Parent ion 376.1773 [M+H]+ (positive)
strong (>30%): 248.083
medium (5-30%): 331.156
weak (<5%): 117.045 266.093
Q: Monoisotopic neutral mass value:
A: 375.1695
Q: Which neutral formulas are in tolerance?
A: C10H26FN7O5S (0.0 ppm), C21H21N5O2 (+1.3 ppm), C13H22F5N5O2 (+1.8 ppm), C17H30Cl2F3N (-1.9 ppm), C12H24F3N5O5 (-7.8 ppm); 70 CHNOPSFCl formulas within 10 ppm
Q: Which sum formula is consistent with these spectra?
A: C21H21N5O2
Q: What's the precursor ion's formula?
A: C21H22N5O2+
Q: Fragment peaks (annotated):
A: 331.156 C20H19N4O+; 266.093 C15H12N3O2+; 248.083 C15H10N3O+
Q: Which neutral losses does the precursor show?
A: CH3NO (formamide (or NH3 + CO)) to 331.156
Q: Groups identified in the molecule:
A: amide, benzene ring, piperidine
Q: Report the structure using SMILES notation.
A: NC(=O)C1CCCCN1C(=O)c1nc(-c2ccccc2)n(-c2ccccc2)n1
Q: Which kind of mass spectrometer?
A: Bruker timsTOF Pro 2
Q: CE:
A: 40 eV
Q: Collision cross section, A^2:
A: 193.1
